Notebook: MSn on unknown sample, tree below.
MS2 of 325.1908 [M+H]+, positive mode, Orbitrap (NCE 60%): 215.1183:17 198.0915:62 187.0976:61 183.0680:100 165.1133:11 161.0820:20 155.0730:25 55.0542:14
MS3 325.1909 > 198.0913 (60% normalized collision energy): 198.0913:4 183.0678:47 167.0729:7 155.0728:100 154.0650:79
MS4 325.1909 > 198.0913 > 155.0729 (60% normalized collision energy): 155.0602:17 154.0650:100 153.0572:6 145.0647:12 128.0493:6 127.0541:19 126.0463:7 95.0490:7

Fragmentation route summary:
C20H25N2O2+ -(C7H13NO)-> C13H12NO+ -(C2H3O)-> C11H9N+
formula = C20H24N2O2
smiles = COc1ccc(-c2ncccc2CNC(=O)CC2CCCC2)cc1
name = 2-CYCLOPENTYL-N-{[2-(4-METHOXYPHENYL)PYRIDIN-3-YL]METHYL}ACETAMIDE
